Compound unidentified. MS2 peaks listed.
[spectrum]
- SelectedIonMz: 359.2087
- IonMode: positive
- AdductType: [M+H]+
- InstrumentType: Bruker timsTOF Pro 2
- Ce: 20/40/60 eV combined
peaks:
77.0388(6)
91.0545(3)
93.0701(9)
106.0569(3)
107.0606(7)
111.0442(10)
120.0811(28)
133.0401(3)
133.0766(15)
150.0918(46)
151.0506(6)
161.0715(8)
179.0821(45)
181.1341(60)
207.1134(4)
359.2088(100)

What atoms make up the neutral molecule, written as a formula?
C19H26N4O3
Suggested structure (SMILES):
COc1c(C)cnc(CN(C)C(=O)C2CCCOC2c2ncc[nH]2)c1C
